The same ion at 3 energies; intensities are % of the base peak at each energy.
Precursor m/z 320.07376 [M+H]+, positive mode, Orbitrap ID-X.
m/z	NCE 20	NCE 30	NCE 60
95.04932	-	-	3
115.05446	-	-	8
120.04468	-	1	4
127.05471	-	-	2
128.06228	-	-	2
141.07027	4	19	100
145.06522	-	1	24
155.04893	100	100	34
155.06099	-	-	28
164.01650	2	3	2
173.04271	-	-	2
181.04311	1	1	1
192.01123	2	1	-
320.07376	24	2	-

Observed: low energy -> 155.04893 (C11H7O+) base peak; high energy -> 141.07027 (C11H9+) base peak.
Best-fit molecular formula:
C19H13NO2S
What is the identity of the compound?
2-[(Benzoxazole-2-ylthio)acetyl]naphthalene
SMILES:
O=C(CSc1nc2ccccc2o1)c1ccc2ccccc2c1
